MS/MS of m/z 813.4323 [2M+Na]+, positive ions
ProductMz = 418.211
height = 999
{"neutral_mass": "395.2209", "formula": "C23H29N3O3", "fragments": "418.211 C23H29N3NaO3+", "instrument": "Bruker timsTOF Pro 2", "collision_energy": "60 eV", "ccs": "283.2"}
